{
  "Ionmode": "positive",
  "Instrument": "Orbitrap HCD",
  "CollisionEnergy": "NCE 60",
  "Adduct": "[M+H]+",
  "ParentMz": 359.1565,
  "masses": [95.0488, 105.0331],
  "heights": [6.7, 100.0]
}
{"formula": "C20H20F2N2O2", "groups": "amide, benzene ring, pyrrolidine, aryl fluoride", "name": "1-benzoyl-N-[2-(2,6-difluorophenyl)ethyl]pyrrolidine-2-carboxamide", "smiles": "O=C(NCCc1c(F)cccc1F)C1CCCN1C(=O)c1ccccc1"}
